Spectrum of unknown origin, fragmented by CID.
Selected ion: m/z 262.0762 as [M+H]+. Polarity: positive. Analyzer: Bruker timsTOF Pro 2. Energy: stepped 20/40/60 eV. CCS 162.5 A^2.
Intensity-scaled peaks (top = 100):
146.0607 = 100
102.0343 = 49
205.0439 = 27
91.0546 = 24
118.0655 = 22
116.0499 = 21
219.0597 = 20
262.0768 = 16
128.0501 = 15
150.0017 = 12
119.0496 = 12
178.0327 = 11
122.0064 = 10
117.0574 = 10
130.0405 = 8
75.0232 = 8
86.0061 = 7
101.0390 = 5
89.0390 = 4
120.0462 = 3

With [M+H]+ as the ion type, we get M = 262.0762 - 1.0073 = 261.0689.
formula_candidates=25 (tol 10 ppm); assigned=C11H11N5OS; error=+1.9 ppm; rdbe=9
Candidate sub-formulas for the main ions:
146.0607 C9H8NO+, loss of C2H4N4S
118.0655 C8H8N+, loss of C3H4N4OS
116.0499 C8H6N+, loss of C3H6N4OS
102.0343 C7H4N+, loss of C4H8N4OS
91.0546 C7H7+, loss of C4H5N5OS
Substructures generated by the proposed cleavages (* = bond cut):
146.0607 *CCOc1ccc(C#N)cc1
102.0343 *c1ccc(C#N)cc1
Final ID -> S(CCOc1ccc(C#N)cc1)c1nnnn1C | C11H11N5OS
